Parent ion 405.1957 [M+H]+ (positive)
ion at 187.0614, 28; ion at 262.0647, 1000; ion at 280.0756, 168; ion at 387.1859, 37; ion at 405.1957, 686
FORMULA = C20H28N4O3S
FRAGMENTS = 387.1859 C20H27N4O2S+, 262.0647 C12H12N3O2S+
SMILES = Cc1nc(-c2c(C)c(C)nn(C)c2=O)sc1C(=O)NCC(O)C1CCCCC1
INSTRUMENT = Orbitrap ID-X
COLLISION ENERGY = NCE 20
